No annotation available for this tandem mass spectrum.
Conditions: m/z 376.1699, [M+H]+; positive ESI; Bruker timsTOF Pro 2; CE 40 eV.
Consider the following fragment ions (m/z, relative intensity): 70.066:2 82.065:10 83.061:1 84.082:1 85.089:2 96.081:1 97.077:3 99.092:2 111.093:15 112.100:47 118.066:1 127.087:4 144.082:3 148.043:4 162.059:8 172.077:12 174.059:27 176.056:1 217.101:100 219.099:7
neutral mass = 375.1617
precursor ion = C19H26N3O3S+
fragments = 174.059 C7H12NO2S+; 172.077 C11H10NO+; 162.059 C6H12NO2S+; 148.043 C5H10NO2S+; 112.100 C6H12N2+; 111.093 C6H11N2+; 82.065 C5H8N+
formula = C19H25N3O3S
rdbe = 9
groups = tertiary amine, sulfonamide, benzene ring
smiles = Cc1ccc(-c2cc(CN3CCCN(S(=O)(=O)C4CC4)CC3)on2)cc1
